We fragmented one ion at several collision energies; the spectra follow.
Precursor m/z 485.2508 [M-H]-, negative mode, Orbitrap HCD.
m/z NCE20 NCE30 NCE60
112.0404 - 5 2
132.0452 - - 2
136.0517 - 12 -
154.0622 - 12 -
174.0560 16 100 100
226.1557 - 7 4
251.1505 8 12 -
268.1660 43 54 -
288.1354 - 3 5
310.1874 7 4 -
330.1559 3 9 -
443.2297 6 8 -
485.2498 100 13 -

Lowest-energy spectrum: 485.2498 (C24H33N6O5-) on top. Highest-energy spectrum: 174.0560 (C10H8NO2-) on top.
Q: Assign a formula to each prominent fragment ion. 268.1660 C13H22N3O3-; 251.1505 C12H19N4O2-; 174.0560 C10H8NO2-; 136.0517 C6H6N3O-. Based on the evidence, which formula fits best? C24H34N6O5. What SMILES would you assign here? N(CCCC(NC(=O)C(CC(C)C)NC(C)=O)C(=O)Nc1ccc2c(C)cc(=O)oc2c1)=C(N)N. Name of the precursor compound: Ac-Leu-Arg-AMC.
